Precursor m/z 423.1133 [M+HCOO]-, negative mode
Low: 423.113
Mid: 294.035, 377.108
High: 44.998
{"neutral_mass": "378.1167", "candidate_formulas": "C12H19F5N4O2S (+0.6 ppm), C17H16F2N4O4 (+3.0 ppm), C17H16F6N2O (-4.2 ppm); 70 CHNOPSFCl formulas within 5 ppm", "formula": "C17H16F6N2O", "fragments": "377.108 C17H15F6N2O-", "neutral_losses": "CH2O2 (formic acid from the adduct) to 377.108", "rdbe": "8", "name": "mefloquine", "smiles": "OC(c1cc(C(F)(F)F)nc2c(C(F)(F)F)cccc12)C1CCCCN1", "instrument": "Orbitrap ID-X", "collision_energy": "15% (normalized)"}
